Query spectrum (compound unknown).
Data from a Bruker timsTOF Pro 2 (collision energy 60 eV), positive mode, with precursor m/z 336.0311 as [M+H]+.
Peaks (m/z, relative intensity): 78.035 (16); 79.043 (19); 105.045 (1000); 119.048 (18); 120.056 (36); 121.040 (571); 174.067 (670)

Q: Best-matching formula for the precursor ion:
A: C15H12Cl2N3O2+
Q: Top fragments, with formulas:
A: 174.067 C9H8N3O+, 120.056 C6H6N3+
Q: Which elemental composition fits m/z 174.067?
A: C9H8N3O+
Q: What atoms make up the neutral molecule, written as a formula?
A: C15H11Cl2N3O2
Q: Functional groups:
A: benzene ring; pyridine; aryl chloride
Q: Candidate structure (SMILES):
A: Clc1ccc(OC(C)c2nc(-c3ccncc3)no2)c(Cl)c1
